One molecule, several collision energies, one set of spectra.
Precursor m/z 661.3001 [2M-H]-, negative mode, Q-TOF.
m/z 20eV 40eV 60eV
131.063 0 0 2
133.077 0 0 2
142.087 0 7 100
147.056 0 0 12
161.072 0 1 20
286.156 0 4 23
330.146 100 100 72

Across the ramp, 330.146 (C17H20N3O4-) is the base peak at the low end and 142.087 (C7H12NO2-) at the high end.
fragments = 330.146 C17H20N3O4-; 286.156 C16H20N3O2-; 161.072 C9H9N2O-; 147.056 C8H7N2O-; 142.087 C7H12NO2-
formula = C17H21N3O4
smiles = N(C(=O)Cn1c(=O)n(C)c2ccccc21)C1(C(=O)O)CCCCC1
